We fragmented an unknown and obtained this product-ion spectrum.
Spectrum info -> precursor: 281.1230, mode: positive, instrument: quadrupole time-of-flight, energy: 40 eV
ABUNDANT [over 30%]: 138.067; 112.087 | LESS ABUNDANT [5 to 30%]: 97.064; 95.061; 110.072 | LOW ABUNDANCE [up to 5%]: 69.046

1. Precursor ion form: [M+H]+
2. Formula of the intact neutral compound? C10H15F3N4O2
3. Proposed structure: Cc1cc(NC(=O)NCCC(O)C(F)(F)F)n(C)n1
